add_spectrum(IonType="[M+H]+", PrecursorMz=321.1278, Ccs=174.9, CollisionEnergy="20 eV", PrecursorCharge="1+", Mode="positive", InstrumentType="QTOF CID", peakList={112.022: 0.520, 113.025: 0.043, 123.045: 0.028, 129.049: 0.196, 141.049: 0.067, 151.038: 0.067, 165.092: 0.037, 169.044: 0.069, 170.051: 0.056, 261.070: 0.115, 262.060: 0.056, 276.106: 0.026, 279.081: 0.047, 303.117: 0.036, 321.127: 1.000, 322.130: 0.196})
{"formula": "C16H20N2O3S", "smiles": "CCCOc1ccccc1OCC(=O)NCc1nc(C)cs1"}
